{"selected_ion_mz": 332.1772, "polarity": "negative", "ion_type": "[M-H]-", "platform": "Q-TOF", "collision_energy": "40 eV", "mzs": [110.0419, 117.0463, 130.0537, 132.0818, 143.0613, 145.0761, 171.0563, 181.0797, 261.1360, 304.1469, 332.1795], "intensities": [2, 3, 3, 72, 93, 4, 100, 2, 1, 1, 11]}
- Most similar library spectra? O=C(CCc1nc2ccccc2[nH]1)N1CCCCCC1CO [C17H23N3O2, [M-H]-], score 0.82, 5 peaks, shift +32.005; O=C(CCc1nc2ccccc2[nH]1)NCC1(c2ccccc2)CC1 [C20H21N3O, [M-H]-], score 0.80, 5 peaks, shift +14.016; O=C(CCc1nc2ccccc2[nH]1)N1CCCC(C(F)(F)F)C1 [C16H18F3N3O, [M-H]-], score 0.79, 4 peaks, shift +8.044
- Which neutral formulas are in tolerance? C21H23N3O (+1.1 ppm), C13H27N5O3S (+3.0 ppm), C13H27F4N3S (-5.1 ppm), C10H23N9O4 (-8.5 ppm), C12H26F3N3O4 (-9.2 ppm); 27 CHNOPSFCl formulas within 10 ppm
- What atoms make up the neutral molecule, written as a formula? C21H23N3O
- Major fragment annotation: 171.0563 C10H7N2O-, 145.0761 C9H9N2-, 143.0613 C9H7N2-, 132.0818 C9H10N-, 130.0537 C8H6N2-, 117.0463 C7H5N2-
- Substructures: amide; benzene ring; imidazole
- Resolved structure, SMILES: O=C(CCc1nc2ccccc2[nH]1)NCC1(c2ccccc2)CCC1
- What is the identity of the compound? 3-(1H-1,3-benzodiazol-2-yl)-N-[(1-phenylcyclobutyl)methyl]propanamide
